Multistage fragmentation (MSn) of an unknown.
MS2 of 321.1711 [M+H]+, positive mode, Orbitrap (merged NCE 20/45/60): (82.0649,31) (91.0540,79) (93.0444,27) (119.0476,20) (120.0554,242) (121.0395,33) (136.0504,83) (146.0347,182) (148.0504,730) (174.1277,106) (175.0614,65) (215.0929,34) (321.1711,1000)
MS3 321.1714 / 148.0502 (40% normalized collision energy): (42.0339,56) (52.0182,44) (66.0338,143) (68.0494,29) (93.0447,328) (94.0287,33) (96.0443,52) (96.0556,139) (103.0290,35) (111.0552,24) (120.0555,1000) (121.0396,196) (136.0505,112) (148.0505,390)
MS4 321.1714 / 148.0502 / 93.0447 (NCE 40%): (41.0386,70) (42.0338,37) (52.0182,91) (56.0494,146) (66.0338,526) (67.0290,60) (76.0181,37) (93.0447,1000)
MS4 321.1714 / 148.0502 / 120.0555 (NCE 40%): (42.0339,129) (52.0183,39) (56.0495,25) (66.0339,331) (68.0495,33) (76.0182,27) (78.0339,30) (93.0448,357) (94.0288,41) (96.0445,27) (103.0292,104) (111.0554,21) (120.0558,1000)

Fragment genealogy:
C19H21N4O+, minus C12H15N gives C7H6N3O+, minus C2HNO gives C5H5N2+
C19H21N4O+, minus C12H15N gives C7H6N3O+, minus CO gives C6H6N3+
Chemical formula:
C19H20N4O
In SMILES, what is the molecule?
CC1CN(C(=O)c2cnc3nc[nH]c3c2)CCC1c1ccccc1
What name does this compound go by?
1-{3H-imidazo[4,5-b]pyridine-6-carbonyl}-3-methyl-4-phenylpiperidine
